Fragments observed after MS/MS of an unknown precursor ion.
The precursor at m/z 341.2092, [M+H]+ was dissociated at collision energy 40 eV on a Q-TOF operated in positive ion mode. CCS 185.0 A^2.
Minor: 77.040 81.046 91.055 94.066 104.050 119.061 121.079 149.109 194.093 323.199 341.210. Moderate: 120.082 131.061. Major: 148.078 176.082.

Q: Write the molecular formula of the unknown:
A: C18H24N6O
Q: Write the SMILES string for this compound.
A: Cc1cc(C2CCCN(C(=O)c3ccc(N4CCCC4)nn3)C2)n[nH]1
